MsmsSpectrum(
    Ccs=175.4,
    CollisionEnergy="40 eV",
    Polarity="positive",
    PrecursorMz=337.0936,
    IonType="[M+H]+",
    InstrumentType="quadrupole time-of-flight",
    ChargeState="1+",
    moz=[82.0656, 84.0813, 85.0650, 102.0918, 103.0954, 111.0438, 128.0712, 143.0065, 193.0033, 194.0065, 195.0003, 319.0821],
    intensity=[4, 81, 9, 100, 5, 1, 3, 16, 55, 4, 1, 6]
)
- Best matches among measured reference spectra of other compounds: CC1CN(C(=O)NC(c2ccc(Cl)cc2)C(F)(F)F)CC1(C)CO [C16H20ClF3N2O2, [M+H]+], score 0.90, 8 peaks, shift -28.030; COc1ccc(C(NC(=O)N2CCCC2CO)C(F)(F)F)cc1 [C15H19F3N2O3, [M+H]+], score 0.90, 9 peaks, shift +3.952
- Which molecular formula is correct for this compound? C14H16ClF3N2O2
- Assigned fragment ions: 319.0821 C14H15ClF3N2O+; 193.0033 C8H5ClF3+; 102.0918 C5H12NO+; 85.0650 C5H9O+; 84.0813 C5H10N+
- SMILES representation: O=C(NC(c1ccc(Cl)cc1)C(F)(F)F)N1CCCC1CO
